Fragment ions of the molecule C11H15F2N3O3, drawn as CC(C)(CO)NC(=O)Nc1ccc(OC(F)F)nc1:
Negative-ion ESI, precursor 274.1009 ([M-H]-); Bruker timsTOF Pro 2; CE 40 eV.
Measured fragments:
# Tall, above 30% of base peak
108.034 159.039
# Medium, 5-30%
91.030 109.041 119.026
Ion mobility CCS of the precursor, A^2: 171.2
